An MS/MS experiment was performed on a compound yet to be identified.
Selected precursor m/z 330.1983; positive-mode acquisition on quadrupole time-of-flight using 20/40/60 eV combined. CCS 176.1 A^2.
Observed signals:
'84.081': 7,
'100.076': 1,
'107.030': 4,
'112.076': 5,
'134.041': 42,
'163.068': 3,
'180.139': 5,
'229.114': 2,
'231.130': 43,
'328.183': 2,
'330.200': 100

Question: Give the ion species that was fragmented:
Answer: [M+H]+
Question: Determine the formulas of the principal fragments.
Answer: 231.130 C14H16FN2+, 180.139 C11H18NO+, 134.041 C8H5FN+, 112.076 C6H10NO+, 84.081 C5H10N+
Question: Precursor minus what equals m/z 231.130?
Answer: C5H9NO
Question: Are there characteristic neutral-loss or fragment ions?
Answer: 84.081 = tetrahydropyridinium (piperidine type)
Question: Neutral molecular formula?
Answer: C19H24FN3O
Question: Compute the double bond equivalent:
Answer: 9
Question: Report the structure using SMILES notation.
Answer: C(#N)c1cc(F)ccc1CN1CCC(CN2CCCCC2=O)CC1
